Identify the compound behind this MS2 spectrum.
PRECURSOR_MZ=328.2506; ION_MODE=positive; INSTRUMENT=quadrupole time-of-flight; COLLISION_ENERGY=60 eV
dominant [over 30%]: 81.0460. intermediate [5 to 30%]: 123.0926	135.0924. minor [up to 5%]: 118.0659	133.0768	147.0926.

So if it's [M+H]+, the molecule itself is 328.2506 - 1.0073 = 327.2433 Da.
Exam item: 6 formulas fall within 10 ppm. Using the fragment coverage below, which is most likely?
C16H30FN5O -0.4 ppm, 24%
C18H34ClN3 -2.5 ppm, 20%
C19H29N5 +3.1 ppm, 29%
C16H33N5S -7.2 ppm, 24%
C18H33NO4 +7.2 ppm, 0%
Best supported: C19H29N5, mass error +3.1 ppm, RDBE 8.
Breaking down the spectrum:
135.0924 C8H11N2+, loss of C11H19N3
123.0926 C7H11N2+, loss of C12H19N3
81.0460 C4H5N2+, loss of C15H25N3
Annotation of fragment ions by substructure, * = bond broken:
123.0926 *Cc1cnn(CCC)c1
Hence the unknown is CCCn1cc(CNc2cccc(N3CCN(CC)CC3)c2)cn1, corresponding to C19H29N5.
